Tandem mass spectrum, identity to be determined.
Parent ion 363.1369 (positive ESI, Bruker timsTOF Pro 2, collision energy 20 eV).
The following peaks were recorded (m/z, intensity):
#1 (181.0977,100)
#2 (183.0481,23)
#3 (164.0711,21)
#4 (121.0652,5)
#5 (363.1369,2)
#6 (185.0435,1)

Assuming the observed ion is [M+H]+, M is 363.1369 - 1.0073 = 362.1296 Da.
Accurate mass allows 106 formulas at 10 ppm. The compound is C18H22N2O4S (-1.1 ppm, 9 rings plus double bonds).
Peak-by-peak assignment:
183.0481 C9H11O2S+, loss of C9H12N2O2
181.0977 C9H13N2O2+, loss of C9H10O2S
164.0711 C9H10NO2+, loss of C9H13NO2S
121.0652 C8H9O+, loss of C10H14N2O3S
Fragment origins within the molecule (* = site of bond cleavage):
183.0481 *C(C)c1ccc(S(C)(=O)=O)cc1
181.0977 *NC(=O)c1coc(C2CCCC2)n1
164.0711 *C(=O)c1coc(C2CCCC2)n1
Spectrum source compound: CC(NC(=O)c1coc(C2CCCC2)n1)c1ccc(S(C)(=O)=O)cc1, C18H22N2O4S.
